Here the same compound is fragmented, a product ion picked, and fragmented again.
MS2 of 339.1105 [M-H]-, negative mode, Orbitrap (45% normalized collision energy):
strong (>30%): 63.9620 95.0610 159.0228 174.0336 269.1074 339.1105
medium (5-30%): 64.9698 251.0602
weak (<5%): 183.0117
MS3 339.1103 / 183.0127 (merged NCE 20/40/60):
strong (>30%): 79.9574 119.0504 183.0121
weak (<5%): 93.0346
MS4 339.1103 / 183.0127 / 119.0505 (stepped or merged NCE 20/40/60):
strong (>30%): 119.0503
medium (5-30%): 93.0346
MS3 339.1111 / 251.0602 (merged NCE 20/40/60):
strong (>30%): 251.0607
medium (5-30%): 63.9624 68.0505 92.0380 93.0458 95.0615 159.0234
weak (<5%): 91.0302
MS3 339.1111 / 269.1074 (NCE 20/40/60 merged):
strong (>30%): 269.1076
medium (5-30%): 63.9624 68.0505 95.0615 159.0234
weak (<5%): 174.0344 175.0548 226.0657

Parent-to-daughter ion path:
C12H18F3N4O2S-, minus CHF3 gives C11H17N4O2S-
Which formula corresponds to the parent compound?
C12H19F3N4O2S
Canonical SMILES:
Cc1cnn(C)c1S(=O)(=O)NC1CCN(CC(F)(F)F)CC1
